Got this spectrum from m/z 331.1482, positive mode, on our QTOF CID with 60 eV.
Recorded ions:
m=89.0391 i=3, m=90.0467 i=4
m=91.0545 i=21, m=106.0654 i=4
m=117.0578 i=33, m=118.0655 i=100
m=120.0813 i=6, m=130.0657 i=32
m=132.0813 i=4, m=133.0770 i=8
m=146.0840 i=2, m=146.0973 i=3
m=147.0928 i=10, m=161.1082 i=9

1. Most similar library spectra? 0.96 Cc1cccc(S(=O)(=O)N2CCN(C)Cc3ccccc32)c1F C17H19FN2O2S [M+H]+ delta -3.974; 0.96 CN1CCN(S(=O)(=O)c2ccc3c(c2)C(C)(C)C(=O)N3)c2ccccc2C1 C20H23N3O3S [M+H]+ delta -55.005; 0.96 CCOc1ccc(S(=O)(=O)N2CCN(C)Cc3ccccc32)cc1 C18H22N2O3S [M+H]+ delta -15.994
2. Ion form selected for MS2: [M+H]+
3. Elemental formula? C18H22N2O2S
4. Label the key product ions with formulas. 130.0657 C9H8N+; 118.0655 C8H8N+; 117.0578 C8H7N+
5. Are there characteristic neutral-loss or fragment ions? 91.0545 = benzyl/tropylium
6. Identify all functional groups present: tertiary amine; aniline nitrogen; sulfonamide; benzene ring
7. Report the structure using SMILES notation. C1CN(C)Cc2ccccc2N1S(=O)(=O)c1ccccc1CC
8. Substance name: 1-(2-ethylbenzenesulfonyl)-4-methyl-2,3,4,5-tetrahydro-1H-1,4-benzodiazepine
